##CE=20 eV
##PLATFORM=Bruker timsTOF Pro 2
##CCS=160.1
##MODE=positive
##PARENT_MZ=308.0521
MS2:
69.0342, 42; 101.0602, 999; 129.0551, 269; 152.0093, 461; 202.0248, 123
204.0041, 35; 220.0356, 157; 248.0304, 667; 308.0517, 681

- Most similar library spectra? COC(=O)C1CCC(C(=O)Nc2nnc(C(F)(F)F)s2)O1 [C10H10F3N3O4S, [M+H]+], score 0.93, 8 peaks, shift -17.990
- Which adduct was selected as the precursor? [M+H]+
- Monoisotopic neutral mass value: 307.0438
- Molecular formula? C10H11F2N3O4S
- Which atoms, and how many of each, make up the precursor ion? C10H12F2N3O4S+
- Note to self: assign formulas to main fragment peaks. 248.0304 C8H8F2N3O2S+; 129.0551 C6H9O3+; 101.0602 C5H9O2+; 69.0342 C4H5O+
- Which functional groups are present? ester; amide; methoxy
- Top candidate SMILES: COC(=O)C1CCC(C(=O)Nc2nnc(C(F)F)s2)O1
